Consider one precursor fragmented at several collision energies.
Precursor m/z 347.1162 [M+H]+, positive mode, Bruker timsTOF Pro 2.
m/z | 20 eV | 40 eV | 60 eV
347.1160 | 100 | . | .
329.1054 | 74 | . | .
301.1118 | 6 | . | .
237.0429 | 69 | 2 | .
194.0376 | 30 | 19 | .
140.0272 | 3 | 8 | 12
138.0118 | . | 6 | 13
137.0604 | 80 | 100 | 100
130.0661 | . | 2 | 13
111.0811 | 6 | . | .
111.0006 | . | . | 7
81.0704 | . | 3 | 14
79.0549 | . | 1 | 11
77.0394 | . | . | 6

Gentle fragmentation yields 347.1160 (C18H20ClN2O3+) as the main ion, while stronger fragmentation makes 137.0604 (C8H9O2+) the main ion.
1. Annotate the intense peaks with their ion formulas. 329.1054 C18H18ClN2O2+, 237.0429 C11H10ClN2O2+, 194.0376 C10H9ClNO+, 140.0272 C7H7ClN+, 138.0118 C7H5ClN+, 137.0604 C8H9O2+, 130.0661 C9H8N+, 81.0704 C6H9+
2. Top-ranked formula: C18H19ClN2O3
3. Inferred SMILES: c1(N2CCC(NC(=O)c3cc(C)c(CC)o3)C2=O)ccccc1Cl
